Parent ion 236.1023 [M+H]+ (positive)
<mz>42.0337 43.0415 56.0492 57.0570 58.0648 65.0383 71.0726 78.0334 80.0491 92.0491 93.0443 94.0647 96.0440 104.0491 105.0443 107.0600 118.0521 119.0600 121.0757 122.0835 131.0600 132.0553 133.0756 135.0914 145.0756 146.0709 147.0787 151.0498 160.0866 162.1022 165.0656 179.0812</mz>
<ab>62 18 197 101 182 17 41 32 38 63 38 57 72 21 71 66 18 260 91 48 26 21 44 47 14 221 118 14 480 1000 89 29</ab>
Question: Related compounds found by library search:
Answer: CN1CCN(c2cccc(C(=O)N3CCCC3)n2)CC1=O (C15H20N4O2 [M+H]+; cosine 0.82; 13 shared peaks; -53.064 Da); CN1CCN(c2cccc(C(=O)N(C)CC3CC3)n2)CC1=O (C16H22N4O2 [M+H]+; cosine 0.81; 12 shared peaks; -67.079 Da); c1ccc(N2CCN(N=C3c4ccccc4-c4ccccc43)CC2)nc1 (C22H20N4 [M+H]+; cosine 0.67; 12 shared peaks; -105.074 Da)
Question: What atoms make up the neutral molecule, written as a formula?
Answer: C11H13N3O3
Question: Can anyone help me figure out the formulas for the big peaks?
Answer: 162.1022 C9H12N3+; 160.0866 C9H10N3+; 146.0709 C8H8N3+; 119.0600 C7H7N2+; 56.0492 C3H6N+
Question: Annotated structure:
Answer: CN1CCN(c2cccc(C(=O)O)n2)CC1=O
Question: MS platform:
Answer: Orbitrap ID-X
Question: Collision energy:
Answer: NCE 60%
